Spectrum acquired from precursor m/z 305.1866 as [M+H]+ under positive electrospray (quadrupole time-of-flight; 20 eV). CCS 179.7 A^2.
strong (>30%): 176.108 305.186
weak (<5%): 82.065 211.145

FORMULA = C17H24N2O3
SMILES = O=C(CN1CCC(Oc2ccccc2)C1)NCC1CCCO1
NAME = N-[(oxolan-2-yl)methyl]-2-(3-phenoxypyrrolidin-1-yl)acetamide
